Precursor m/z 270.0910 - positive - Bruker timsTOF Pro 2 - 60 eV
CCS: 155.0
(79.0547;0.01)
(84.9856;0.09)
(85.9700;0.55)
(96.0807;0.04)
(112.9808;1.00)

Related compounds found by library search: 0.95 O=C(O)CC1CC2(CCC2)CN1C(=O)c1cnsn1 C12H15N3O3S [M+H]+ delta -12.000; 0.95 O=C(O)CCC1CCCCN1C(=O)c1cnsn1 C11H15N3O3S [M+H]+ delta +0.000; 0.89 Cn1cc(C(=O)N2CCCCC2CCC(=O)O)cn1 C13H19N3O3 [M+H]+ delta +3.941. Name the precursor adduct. [M+H]+. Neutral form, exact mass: 269.0834. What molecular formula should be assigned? C11H15N3O3S. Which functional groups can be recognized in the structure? carboxylic acid, amide, piperidine. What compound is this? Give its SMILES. O=C(O)CCC1CCCN(C(=O)c2cnsn2)C1.
